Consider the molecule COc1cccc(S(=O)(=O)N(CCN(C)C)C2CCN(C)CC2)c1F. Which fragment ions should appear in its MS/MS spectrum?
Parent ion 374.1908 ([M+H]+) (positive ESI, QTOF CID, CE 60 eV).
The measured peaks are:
{"mz": [70.0656,72.0818,82.0656,83.0733,94.0648,96.0810,98.0970,111.0921,125.0400,139.1230],
 "abundance": [19,7,15,5,2,18,100,4,4,2]}
CCS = 183.8
